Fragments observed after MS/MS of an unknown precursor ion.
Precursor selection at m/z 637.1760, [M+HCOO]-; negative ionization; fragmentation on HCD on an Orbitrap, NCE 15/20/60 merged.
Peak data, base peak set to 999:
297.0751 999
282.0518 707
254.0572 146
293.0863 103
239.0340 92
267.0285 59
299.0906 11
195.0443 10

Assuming [M+HCOO]-, subtracting the adduct gives 637.1760 - 44.9982 = 592.1778 Da for the neutral.
The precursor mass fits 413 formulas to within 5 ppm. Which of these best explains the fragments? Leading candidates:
C29H33FO10S -0.1 ppm, 100%
C25H24N10O8 -0.1 ppm, 100%
C33H28N4O5S -0.4 ppm, 100%
C29H24F4N8S -0.5 ppm, 100%
C28H32O14 -2.4 ppm, 100%
Tied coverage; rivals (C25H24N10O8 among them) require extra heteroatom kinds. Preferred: C28H32O14, -2.4 ppm, RDBE 13.
Fragment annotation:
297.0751 C17H13O5-, loss of C12H20O11
293.0863 C11H17O9-, loss of C18H16O7
282.0518 C16H10O5-, loss of C13H23O11
254.0572 C15H10O4-, loss of C14H23O12
What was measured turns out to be COc1ccc(-c2coc3cc(OC4OC(COC5OCC(O)(CO)C5O)C(O)C(O)C4O)c(OC)cc3c2=O)cc1, i.e. C28H32O14.
What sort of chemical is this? Isoflavonoids / Isoflavonoid O-glycosides
